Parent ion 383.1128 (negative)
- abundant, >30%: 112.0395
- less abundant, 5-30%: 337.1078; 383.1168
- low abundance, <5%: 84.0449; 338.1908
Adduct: [M+HCOO]-
Candidate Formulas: C15H19ClN4O3 (+0.1 ppm), C10H20Cl2N8O (+2.6 ppm), C10H22ClF3N4OS (-2.7 ppm), C11H20F2N6S2 (-3.8 ppm), C16H14N6O3 (+5.5 ppm); 77 CHNOPSFCl formulas within 10 ppm
Formula: C15H19ClN4O3
Fragments: 337.1078 C15H18ClN4O3-; 112.0395 C5H6NO2-; 84.0449 C4H6NO-
Smiles: CNC(=O)C1CC(=O)N(C2CN(C(=O)c3cc(Cl)cn3C)C2)C1
Instrument: Bruker timsTOF Pro 2
Collision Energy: 20 eV
Ccs: 188.3
